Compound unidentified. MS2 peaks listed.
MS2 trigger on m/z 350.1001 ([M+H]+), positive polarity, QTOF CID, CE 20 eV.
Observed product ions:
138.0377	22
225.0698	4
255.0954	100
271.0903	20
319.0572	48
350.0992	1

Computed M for [M+H]+: 350.1001 - 1.0073 = 349.0928
Of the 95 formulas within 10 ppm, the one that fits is C16H19N3O2S2 (+2.7 ppm, RDBE 9).
Subformula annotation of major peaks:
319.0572 C15H15N2O2S2+, loss of methylamine (CH5N)
255.0954 C15H15N2S+, loss of CH5NO2S
225.0698 C10H13N2O2S+, loss of C6H7NS
138.0377 C7H8NS+, loss of C9H12N2O2S
Record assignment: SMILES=CNS(=O)(=O)c1ccc2c(c1)CCN2Cc1cnc(C2CC2)s1; formula=C16H19N3O2S2
